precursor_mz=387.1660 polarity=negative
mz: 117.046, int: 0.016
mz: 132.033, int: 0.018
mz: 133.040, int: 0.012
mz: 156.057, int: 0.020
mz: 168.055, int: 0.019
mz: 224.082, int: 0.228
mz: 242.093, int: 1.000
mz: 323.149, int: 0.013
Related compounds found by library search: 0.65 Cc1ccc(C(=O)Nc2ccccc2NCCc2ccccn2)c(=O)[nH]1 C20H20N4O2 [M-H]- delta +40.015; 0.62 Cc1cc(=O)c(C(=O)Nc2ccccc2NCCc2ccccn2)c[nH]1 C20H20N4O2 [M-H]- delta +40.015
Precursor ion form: [M+HCOO]-
What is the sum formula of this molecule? C18H22N4O3
Determine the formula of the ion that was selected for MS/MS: C19H23N4O5-
What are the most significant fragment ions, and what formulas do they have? 242.093 C13H12N3O2-, 224.082 C13H10N3O-
Translate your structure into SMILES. O=C(c1ccc2cncn2c1)N1CCCC(O)(C(=O)N2CCCC2)C1
Instrument: Bruker timsTOF Pro 2
Energy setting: 40 eV
CCS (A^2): 187.9
